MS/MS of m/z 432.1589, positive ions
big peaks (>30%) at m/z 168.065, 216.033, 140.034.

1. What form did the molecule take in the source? [M+H]+
2. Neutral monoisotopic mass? 431.1515
3. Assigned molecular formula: C21H25N3O5S
4. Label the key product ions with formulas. 216.033 C8H10NO4S+
5. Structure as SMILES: CCOC(=O)c1cc(S(=O)(=O)N2CCCC2C(=O)N2CCc3ccccc32)cn1C
6. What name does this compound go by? ETHYL 4-{[2-(2,3-DIHYDRO-1H-INDOLE-1-CARBONYL)PYRROLIDIN-1-YL]SULFONYL}-1-METHYL-1H-PYRROLE-2-CARBOXYLATE
7. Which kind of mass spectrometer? Orbitrap ID-X
8. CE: NCE 60
